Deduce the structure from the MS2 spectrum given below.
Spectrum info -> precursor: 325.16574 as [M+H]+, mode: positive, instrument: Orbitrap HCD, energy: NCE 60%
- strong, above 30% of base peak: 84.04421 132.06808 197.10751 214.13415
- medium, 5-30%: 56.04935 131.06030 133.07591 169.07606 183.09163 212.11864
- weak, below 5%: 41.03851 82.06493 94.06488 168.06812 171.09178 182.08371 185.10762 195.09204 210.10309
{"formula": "C18H20N4O2", "smiles": "O=C1CCC(C(=O)N2CCC(c3ccc4cccnc4n3)CC2)N1", "name": "5-[4-(1,8-naphthyridin-2-yl)piperidine-1-carbonyl]pyrrolidin-2-one"}
